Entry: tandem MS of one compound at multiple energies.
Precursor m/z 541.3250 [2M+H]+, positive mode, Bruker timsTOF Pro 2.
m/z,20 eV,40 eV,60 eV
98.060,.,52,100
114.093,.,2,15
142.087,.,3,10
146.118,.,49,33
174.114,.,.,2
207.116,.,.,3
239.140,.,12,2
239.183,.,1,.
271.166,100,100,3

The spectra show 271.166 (C13H23N2O4+) as the strongest signal at low energy, with 98.060 (C5H8NO+) taking its place at high energy.
1. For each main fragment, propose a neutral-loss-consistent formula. 271.166 C13H23N2O4+, 239.140 C12H19N2O3+, 146.118 C7H16NO2+, 114.093 C6H12NO+, 98.060 C5H8NO+
2. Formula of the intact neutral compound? C13H22N2O4
3. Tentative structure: COCC1CC(OC)CN1C(=O)C1CCC(=O)N1C
